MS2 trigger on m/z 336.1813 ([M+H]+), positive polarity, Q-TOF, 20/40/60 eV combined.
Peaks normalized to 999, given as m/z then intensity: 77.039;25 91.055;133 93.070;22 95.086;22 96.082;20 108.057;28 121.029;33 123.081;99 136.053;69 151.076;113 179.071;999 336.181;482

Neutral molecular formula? C18H25NO5
Enter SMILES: COc1cc(C(=O)N2CCCC(CCC(=O)O)C2)cc(OC)c1C
